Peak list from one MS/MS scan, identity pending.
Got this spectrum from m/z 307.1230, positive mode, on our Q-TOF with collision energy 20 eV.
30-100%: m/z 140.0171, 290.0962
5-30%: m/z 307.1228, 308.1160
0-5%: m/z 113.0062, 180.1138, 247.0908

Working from [M+H]+: M = 307.1230 - 1.0073 = 306.1157 Da.
Taking C14H18N4O2S from the 41 candidates at 10 ppm (+2.2 ppm error, RDBE 8).
So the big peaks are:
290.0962 C14H16N3O2S+, loss of ammonia (H3N)
140.0171 C6H6NOS+, loss of C8H13N3O
113.0062 C5H5OS+, loss of C9H14N4O
These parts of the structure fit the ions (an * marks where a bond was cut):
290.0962 *C(=O)c1csc(CNc2nnc(CC3CCCC3)o2)c1
140.0171 *Cc1cc(C(N)=O)cs1
113.0062 *C(=O)c1csc(*)c1
Compound: NC(=O)c1csc(CNc2nnc(CC3CCCC3)o2)c1; Formula: C14H18N4O2S
